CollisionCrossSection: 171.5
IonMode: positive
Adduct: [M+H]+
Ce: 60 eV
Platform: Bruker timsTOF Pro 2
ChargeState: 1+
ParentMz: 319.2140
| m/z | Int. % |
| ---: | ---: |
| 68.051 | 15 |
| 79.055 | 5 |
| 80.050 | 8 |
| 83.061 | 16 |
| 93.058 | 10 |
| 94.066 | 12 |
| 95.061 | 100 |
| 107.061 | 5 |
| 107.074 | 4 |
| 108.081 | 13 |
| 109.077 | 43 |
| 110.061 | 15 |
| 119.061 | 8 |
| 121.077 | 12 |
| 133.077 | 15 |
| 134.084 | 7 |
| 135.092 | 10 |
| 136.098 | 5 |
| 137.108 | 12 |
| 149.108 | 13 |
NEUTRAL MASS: 318.2056
PRECURSOR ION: C17H27N4O2+
FRAGMENTS: 149.108 C9H13N2+; 137.108 C8H13N2+; 133.077 C8H9N2+; 110.061 C6H8NO+; 109.077 C6H9N2+; 95.061 C5H7N2+; 83.061 C4H7N2+; 68.051 C4H6N+
FORMULA: C17H26N4O2
RDBE: 7
GROUPS: secondary amine, pyrazole
SMILES: Cc1noc(C)c1CNC(C)c1cc(C2CCOCC2)nn1C
NAME: [(3,5-dimethyl-1,2-oxazol-4-yl)methyl]({1-[1-methyl-3-(oxan-4-yl)-1H-pyrazol-5-yl]ethyl})amine
